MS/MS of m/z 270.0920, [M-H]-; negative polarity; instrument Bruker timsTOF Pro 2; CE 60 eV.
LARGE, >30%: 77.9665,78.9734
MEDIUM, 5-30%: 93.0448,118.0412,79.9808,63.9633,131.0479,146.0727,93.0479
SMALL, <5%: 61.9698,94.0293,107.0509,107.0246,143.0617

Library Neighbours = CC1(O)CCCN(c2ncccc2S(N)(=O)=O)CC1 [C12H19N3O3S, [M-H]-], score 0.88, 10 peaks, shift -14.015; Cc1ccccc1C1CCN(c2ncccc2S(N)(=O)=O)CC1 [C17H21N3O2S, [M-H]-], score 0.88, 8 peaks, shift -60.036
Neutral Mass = 271.0991
Formula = C11H17N3O3S
Fragments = 93.0448 C5H5N2-, 79.9808 H2NO2S-, 78.9734 HNO2S-, 77.9665 NO2S-, 63.9633 O2S-
Groups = sulfonamide; pyridine
Name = 2-(2-methyl-1,4-oxazepan-4-yl)pyridine-3-sulfonamide
Smiles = CC1CN(c2ncccc2S(N)(=O)=O)CCCO1
